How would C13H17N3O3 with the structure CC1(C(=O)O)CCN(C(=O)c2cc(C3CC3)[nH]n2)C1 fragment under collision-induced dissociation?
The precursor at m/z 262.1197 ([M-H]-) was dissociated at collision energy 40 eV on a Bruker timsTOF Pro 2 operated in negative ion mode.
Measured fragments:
peak 107.0608 / 100 | peak 150.0669 / 80 | peak 218.1300 / 29 | peak 128.0716 / 10 | peak 65.0133 / 9 | peak 66.0341 / 6 | peak 98.0601 / 6 | peak 121.0781 / 4 | peak 132.0558 / 2
Collision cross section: 165.5
